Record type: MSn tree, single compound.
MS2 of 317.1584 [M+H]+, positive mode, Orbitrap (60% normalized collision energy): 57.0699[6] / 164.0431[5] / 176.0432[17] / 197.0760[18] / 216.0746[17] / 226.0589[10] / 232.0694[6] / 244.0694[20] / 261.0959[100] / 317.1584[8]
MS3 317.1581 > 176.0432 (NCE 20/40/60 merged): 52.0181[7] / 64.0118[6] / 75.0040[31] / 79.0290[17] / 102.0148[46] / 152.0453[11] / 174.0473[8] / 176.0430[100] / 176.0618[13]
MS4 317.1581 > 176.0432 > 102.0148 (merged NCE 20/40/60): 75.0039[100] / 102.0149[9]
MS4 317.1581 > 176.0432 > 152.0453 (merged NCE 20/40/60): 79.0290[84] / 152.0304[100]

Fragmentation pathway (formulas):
C14H20F3N4O+ -(C8H15NO)-> C6H5F3N3+
1. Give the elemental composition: C14H19F3N4O
2. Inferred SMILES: CC(C)(C)NC(=O)C1CCN(c2cc(C(F)(F)F)ncn2)C1
